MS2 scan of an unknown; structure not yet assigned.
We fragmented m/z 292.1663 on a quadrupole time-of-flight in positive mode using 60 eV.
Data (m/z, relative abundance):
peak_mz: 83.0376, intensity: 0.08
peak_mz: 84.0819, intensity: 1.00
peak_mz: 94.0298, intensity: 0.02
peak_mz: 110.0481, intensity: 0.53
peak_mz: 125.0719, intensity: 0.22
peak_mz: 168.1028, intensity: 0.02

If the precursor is [M+H]+, then M = 292.1663 - 1.0073 = 291.1590 Da.
15 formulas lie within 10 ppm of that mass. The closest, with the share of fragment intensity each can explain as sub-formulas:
C8H21N9OS +0.2 ppm, 100%
C12H22FN3O4 -1.4 ppm, 100%
C15H21N3O3 +2.5 ppm, 100%
C9H22N7O2P +6.1 ppm, 100%
Candidate C15H21N3O3 preferred (+2.5 ppm, RDBE 7); candidates such as C8H21N9OS achieve the same coverage only with more heteroatom kinds.
Interpreting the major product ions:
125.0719 C6H9N2O+, loss of C9H13NO2
110.0481 C5H6N2O+, loss of C10H16NO2
84.0819 C5H10N+, loss of C10H12N2O3; tetrahydropyridinium (piperidine type)
83.0376 C4H5NO+, loss of C11H17N2O2
Structural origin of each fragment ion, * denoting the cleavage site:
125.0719 *Nc1cnccc1OC
110.0481 *Nc1cnccc1O*
84.0819 *C1CCCCN1*
83.0376 *CN(*)C(=O)CC
Hence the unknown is c1cc(OC)c(NC(=O)C2CCCCN2C(=O)CC)cn1, corresponding to C15H21N3O3.
